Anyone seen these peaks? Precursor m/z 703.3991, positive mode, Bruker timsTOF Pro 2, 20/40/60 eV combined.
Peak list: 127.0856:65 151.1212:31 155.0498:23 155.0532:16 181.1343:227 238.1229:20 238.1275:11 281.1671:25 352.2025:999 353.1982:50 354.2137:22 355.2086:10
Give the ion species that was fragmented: [2M+H]+. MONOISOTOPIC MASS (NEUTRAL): 351.1947. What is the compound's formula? C21H25N3O2. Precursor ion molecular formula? C42H51N6O4+. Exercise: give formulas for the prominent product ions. 352.2025 C21H26N3O2+; 181.1343 C10H17N2O+; 127.0856 C6H11N2O+. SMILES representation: N1(C2CCN(C)C2=O)CCCC(NC(=O)c2ccc3ccccc3c2)C1.
